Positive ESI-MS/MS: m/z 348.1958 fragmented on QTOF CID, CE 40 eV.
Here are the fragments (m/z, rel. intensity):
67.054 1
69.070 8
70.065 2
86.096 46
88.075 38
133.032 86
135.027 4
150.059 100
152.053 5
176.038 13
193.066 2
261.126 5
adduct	[M+H]+
formula	C15H29N3O4S
name	3-[(1,1-dioxo-1lambda6-thiolan-3-yl)methyl]-1-[2-methyl-2-(morpholin-4-yl)butyl]urea
smiles	CCC(C)(CNC(=O)NCC1CCS(=O)(=O)C1)N1CCOCC1
